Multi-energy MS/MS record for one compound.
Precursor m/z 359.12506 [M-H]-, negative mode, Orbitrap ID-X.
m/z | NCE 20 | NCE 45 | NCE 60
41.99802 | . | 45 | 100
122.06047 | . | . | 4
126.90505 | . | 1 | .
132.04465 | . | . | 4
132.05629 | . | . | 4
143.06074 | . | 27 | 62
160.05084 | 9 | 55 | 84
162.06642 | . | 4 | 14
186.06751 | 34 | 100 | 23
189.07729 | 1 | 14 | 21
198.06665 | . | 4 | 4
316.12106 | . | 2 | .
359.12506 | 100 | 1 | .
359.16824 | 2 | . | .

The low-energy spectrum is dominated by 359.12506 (C19H15N6O2-), the high-energy spectrum by 41.99802 (CNO-).
1. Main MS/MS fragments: 189.07729 C9H9N4O-, 186.06751 C10H8N3O-, 162.06642 C8H8N3O-, 160.05084 C8H6N3O-, 143.06074 C9H7N2-, 41.99802 CNO-
2. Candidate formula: C19H16N6O2
3. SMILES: c1(=O)c2c(nc3cc[nH]n13)CCN(C(=O)c1cc(-c3ccccc3)n[nH]1)C2
